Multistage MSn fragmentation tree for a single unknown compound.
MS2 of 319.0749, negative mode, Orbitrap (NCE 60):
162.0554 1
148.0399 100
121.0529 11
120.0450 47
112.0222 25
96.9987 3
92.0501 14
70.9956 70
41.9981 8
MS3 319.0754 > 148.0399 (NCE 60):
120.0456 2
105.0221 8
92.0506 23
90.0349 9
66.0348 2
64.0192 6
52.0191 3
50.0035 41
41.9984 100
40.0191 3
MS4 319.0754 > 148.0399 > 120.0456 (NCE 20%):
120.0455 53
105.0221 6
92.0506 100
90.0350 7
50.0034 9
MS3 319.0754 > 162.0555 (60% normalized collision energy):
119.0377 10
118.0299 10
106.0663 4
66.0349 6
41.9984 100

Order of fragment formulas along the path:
C15H15N2O4S- -(C7H9NO2S)-> C8H6NO2- -(CO)-> C7H6NO-
C15H15N2O4S- -(C6H7NO2S)-> C9H8NO2-
Adduct	[M-H]-
Formula	C15H16N2O4S
Smiles	Cc1nc(C)c(C(=O)Nc2ccc(OCC(=O)O)cc2C)s1
